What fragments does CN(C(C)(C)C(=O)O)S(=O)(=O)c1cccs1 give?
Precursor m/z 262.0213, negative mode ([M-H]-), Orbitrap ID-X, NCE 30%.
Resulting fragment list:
175.9837 <100> = C5H6NO2S2-
146.9573 <40> = C4H3O2S2-
82.9955 <43> = C4H3S-
64.9697 <2> = HO2S-
